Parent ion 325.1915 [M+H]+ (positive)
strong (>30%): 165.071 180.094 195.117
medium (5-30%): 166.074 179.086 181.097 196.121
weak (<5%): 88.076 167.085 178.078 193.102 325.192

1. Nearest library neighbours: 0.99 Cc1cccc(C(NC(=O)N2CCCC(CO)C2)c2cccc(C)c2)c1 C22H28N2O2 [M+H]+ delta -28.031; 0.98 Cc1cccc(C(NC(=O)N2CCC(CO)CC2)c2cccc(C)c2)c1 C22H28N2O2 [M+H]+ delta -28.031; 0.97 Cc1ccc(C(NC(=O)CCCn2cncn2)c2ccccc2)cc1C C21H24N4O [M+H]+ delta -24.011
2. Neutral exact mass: 324.1838
3. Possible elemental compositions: C20H24N2O2 (+1.4 ppm), C15H27F3N2S (-1.5 ppm), C13H21FN8O (+6.1 ppm), C14H29ClN2O4 (+8.1 ppm), C18H23F3N2 (+8.9 ppm); 27 CHNOPSFCl formulas within 10 ppm
4. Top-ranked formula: C20H24N2O2
5. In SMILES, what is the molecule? Cc1cccc(C(NC(=O)N2CCC2CO)c2cccc(C)c2)c1
6. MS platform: Bruker timsTOF Pro 2
7. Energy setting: 20/40/60 eV combined
8. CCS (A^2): 186.1
